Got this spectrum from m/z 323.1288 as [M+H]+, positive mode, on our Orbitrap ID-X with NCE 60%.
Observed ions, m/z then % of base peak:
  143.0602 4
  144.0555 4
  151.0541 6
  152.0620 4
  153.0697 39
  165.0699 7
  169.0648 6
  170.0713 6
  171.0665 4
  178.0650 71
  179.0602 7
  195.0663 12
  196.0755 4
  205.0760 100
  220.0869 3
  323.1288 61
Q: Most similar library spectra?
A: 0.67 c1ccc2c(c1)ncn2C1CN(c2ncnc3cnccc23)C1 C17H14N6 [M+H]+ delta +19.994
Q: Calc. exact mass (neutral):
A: 322.1218
Q: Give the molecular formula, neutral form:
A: C21H14N4
Q: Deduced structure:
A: c1ccc(-c2nc3nccc(-c4cccc5ccccc45)n3n2)cc1
